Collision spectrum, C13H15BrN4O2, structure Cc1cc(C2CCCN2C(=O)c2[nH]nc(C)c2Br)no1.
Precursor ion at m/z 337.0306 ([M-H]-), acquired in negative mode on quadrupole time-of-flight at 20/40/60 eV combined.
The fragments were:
strong (>30%): 82.0300 [C4H4NO-] 253.9931 [C9H9BrN3O-] 337.0309 [C13H14BrN4O2-]
medium (5-30%): 78.9191 [Br-] 158.9562 [C4H4BrN2-]
CCS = 169.5
